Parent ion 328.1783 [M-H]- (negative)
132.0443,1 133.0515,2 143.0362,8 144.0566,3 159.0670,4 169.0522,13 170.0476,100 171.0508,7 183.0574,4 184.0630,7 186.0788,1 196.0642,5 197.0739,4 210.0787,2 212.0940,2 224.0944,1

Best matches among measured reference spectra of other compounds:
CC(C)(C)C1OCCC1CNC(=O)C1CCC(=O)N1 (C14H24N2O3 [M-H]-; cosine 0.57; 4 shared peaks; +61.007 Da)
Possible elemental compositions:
C17H23N5O2 (+1.2 ppm), C13H28FNO7 (+1.8 ppm), C16H27NO6 (+5.3 ppm), C11H25F2N5O4 (-5.7 ppm), C9H28ClN9S (-6.4 ppm); 27 CHNOPSFCl formulas within 10 ppm
Predicted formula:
C17H23N5O2
Identify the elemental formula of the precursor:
C17H22N5O2-
Loss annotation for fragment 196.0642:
C7H16O2
In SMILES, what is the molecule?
C1(CO)CC(Nc2nc3cccnc3nc2NC2CC(CO)C2)C1
Which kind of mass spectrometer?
Bruker timsTOF Pro 2
CE:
60 eV
CCS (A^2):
184.2
